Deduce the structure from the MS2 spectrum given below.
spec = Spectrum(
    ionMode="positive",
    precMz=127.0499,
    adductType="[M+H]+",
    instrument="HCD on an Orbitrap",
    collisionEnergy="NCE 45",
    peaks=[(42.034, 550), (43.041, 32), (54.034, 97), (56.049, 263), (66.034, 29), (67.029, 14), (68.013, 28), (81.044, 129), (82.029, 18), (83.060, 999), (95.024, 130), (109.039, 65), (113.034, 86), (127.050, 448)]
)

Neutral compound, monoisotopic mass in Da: 126.0429
Major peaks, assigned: 95.024 C4H3N2O+; 83.060 C4H7N2+; 81.044 C4H5N2+
What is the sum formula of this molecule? C5H6N2O2
What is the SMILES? Cn1cncc1C(=O)O
